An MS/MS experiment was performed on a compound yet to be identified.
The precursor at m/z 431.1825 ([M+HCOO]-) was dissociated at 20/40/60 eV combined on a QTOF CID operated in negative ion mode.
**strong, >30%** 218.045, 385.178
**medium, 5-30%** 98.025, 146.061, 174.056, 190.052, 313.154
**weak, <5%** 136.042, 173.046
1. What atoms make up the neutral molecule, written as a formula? C21H26N2O5
2. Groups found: ester, amide, imide, benzene ring
3. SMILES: CC(OC(=O)c1cccc(N2C(=O)CCC2=O)c1)C(=O)NCC1CCCCC1
4. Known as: 1-[(cyclohexylmethyl)carbamoyl]ethyl 3-(2,5-dioxopyrrolidin-1-yl)benzoate
